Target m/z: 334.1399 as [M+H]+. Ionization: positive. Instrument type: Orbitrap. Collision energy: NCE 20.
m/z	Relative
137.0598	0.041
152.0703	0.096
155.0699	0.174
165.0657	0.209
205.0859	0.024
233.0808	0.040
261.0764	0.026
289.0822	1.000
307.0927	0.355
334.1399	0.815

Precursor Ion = C16H20N3O5+
Formula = C16H19N3O5
Rdbe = 9
Smiles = CCNC(=O)c1nn(-c2ccc(OC)c(OC)c2)c(OC)cc1=O
Name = 1-(3,4-DIMETHOXYPHENYL)-N-ETHYL-6-METHOXY-4-OXO-1,4-DIHYDROPYRIDAZINE-3-CARBOXAMIDE
